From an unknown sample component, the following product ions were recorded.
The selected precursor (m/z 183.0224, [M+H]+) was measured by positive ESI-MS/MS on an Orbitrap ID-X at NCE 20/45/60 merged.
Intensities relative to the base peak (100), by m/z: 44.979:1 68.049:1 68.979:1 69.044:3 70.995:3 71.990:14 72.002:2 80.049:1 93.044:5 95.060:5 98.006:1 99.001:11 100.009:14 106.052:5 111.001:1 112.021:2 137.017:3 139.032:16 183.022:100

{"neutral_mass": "182.0150", "fragments": "139.032 C6H7N2S+", "formula": "C7H6N2O2S", "groups": "carboxylic acid; imidazole; thiazole", "smiles": "Cc1c(C(=O)O)sc2nccn12"}
